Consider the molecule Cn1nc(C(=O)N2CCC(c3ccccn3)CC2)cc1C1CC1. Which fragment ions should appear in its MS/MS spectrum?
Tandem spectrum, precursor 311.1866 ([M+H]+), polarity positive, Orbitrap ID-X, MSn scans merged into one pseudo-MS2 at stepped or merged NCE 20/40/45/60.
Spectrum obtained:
{"masses": [41.0386,42.0338,53.0385,54.0338,65.0385,80.0494,81.0447,81.0572,105.0447,117.0572,130.0650,146.0963,149.0709,311.1873],
 "heights": [0.02,0.10,0.44,0.05,0.06,0.14,0.06,0.07,0.02,0.02,0.03,0.06,1.00,0.04],
 "label": ["C3H5+","C2H4N+","C4H5+","C3H4N+","C5H5+","C5H6N+","C4H5N2+","C5H7N+","C6H5N2+","C8H7N+","C9H8N+","C10H12N+","C8H9N2O+","C18H23N4O+"]}
